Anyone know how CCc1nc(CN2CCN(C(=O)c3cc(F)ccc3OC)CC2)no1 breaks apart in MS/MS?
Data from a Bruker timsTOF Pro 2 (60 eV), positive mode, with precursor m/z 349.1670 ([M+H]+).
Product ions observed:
(75.0231 : 68), (77.0385 : 89)
(82.0213 : 50), (95.0294 : 617)
(97.0451 : 158), (110.0167 : 532)
(123.0298 : 39), (138.0119 : 214)
(153.0354 : 999)
